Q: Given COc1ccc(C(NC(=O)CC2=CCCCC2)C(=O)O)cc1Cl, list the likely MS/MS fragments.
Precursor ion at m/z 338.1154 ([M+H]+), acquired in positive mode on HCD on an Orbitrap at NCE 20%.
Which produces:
m_z = { 95.0854,140.1070,170.0368,199.0157 };
ab = { 178,38,72,999 };
